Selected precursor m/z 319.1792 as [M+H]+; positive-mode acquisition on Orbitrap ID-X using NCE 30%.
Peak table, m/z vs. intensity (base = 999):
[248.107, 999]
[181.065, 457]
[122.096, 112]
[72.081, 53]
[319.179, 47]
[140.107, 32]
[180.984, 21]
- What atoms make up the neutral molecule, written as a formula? C21H22N2O
- SMILES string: O=C(NCC#CCN1CCCC1)c1ccc(-c2ccccc2)cc1
